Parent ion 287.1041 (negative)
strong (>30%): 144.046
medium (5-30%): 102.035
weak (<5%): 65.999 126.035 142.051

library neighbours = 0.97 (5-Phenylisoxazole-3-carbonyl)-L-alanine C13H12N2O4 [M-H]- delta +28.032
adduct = [M-H]-
candidate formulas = C8H16N8O2S (-1.1 ppm), C15H16N2O4 (+1.3 ppm), C16H12N6 (-3.4 ppm), C10H17ClN6O2 (+4.3 ppm); 39 CHNOPSFCl formulas within 10 ppm
formula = C15H16N2O4
fragments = 144.046 C9H6NO-, 126.035 C9H4N-
groups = carboxylic acid, amide, benzene ring
smiles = c1cccc(-c2cc(C(=O)NC(C(=O)O)C(C)C)no2)c1
name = 3-methyl-2-[(5-phenyl-1,2-oxazol-3-yl)formamido]butanoic acid
instrument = Bruker timsTOF Pro 2
collision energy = 20/40/60 eV combined
ccs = 176.7
